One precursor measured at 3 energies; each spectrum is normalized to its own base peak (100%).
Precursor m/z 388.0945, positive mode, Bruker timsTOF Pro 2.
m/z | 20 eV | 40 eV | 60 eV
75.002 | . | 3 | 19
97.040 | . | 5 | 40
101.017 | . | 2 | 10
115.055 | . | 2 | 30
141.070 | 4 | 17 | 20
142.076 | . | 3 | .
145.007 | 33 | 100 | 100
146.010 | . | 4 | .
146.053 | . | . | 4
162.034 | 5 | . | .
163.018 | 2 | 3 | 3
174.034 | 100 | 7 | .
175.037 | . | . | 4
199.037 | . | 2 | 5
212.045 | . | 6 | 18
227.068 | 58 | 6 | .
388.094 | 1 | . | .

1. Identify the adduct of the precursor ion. [M+H]+
2. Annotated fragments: 227.068 C12H10F3O+, 145.007 C4H5N2O2S+, 141.070 C11H9+
3. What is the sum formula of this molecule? C16H16F3N3O3S
4. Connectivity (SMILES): S(=O)(=O)(c1ccn(C)n1)N1CC=C(c2cccc(OC(F)(F)F)c2)CC1
